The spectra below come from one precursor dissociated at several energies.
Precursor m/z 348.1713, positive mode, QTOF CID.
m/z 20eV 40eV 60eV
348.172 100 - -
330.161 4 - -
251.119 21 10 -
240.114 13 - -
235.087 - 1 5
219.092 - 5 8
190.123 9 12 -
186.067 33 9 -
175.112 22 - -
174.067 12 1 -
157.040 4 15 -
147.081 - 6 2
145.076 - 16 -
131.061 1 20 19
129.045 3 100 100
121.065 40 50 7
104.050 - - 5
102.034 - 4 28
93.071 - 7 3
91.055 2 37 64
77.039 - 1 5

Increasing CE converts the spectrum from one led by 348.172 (C21H22N3O2+) to one led by 129.045 (C8H5N2+).
Adduct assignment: [M+H]+. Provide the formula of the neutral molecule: C21H21N3O2. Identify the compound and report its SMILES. COc1ccccc1CC1CCCN1C(=O)c1cnc2ccccc2n1.
